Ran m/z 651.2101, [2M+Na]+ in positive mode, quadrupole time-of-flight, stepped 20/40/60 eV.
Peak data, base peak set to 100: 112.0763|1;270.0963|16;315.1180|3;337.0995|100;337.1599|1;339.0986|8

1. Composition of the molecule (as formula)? C14H19FN2O3S
2. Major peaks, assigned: 270.0963 C13H17FNO2S+
3. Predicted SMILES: Cc1cc(F)cc(S(=O)(=O)N(C)C2(C(N)=O)CCCC2)c1
4. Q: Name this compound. 1-(N-methyl-3-fluoro-5-methylbenzenesulfonamido)cyclopentane-1-carboxamide
